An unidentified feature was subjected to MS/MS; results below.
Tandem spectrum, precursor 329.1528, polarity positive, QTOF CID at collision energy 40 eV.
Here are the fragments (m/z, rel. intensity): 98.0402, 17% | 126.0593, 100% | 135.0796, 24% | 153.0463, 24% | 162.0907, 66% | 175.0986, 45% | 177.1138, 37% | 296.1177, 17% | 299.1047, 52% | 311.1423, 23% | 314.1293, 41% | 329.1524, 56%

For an [M+H]+ ion, the uncharged species has mass 329.1528 - 1.0073 = 328.1455 Da.
10 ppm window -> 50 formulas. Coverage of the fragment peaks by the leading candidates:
C13H18F2N6O2 -1.2 ppm, 100%
C16H17FN6O +2.2 ppm, 100%
C14H22FN4O2P -2.8 ppm, 100%
C15H21FN2O5 +6.3 ppm, 100%
Fragment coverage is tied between C16H17FN6O and C13H18F2N6O2; the assignment is C16H17FN6O (+2.2 ppm, RDBE 11).
Key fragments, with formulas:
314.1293 C15H15FN6O+, loss of a methyl radical (CH3)
311.1423 C16H16FN6+, loss of water (H2O)
299.1047 C14H12FN6O+, loss of C2H6
177.1138 C9H13N4+, loss of C7H5FN2O
153.0463 C7H6FN2O+, loss of C9H12N4
126.0593 C6H7FN2+, loss of C10H11N4O
98.0402 C5H5FN+, loss of C11H13N5O
Confirmed: CC(C)(C)c1cc(C(=O)NCc2ccnc(F)c2)nc2ncnn12 (C16H17FN6O).
